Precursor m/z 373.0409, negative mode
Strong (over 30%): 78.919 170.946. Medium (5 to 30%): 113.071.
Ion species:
[M+HCOO]-
Candidate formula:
C13H17BrN2O3
Major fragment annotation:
170.946 C6H4BrO-; 113.071 C5H9N2O-; 78.919 Br-
Substructure-indicative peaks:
78.919 = bromide
Functional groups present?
amide; benzene ring; aryl bromide
Can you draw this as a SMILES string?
c1ccc(Br)c(OC(C)CNC(=O)CNC(C)=O)c1
Can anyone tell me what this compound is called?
N-[2-(2-bromophenoxy)propyl]-2-acetamidoacetamide
MS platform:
Bruker timsTOF Pro 2
Which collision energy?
60 eV
CCS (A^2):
178.5
